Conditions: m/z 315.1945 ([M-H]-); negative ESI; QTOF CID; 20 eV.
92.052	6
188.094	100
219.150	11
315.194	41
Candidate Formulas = C18H27F3O (+1.2 ppm), C16H24N6O (+2.0 ppm), C21H26F2 (+4.8 ppm), C18H33ClS (+8.3 ppm); 16 CHNOPSFCl formulas within 10 ppm
Formula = C16H24N6O
Smiles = CCC(C)(CC)NC(=O)NC(C)c1nnnn1-c1ccccc1
Name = 3-(3-methylpentan-3-yl)-1-[1-(1-phenyl-1H-1,2,3,4-tetrazol-5-yl)ethyl]urea
